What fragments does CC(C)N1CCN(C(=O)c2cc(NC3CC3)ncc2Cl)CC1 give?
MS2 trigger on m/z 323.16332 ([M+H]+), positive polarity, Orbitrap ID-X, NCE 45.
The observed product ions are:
**LARGE** 167.03720 [C8H8ClN2+], 195.03215 [C9H8ClN2O+], 238.07455 [C11H13ClN3O+]
**MEDIUM** 131.06039 [C8H7N2+], 132.06821 [C8H8N2+], 140.02620, 152.01358, 264.09009 [C13H15ClN3O+]
